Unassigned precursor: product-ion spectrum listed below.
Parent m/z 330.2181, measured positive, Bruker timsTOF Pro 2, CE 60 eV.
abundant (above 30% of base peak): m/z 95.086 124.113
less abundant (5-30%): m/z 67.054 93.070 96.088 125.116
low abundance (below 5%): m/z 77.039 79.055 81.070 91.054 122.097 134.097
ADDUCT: [M+H]+
NEUTRAL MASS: 329.2103
PRECURSOR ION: C19H28N3O2+
FORMULA: C19H27N3O2
SMILES: O=C(CN1CCC2CCCC21)NCC(=O)Nc1ccccc1CC
NAME: N-{[(2-ethylphenyl)carbamoyl]methyl}-2-{octahydrocyclopenta[b]pyrrol-1-yl}acetamide
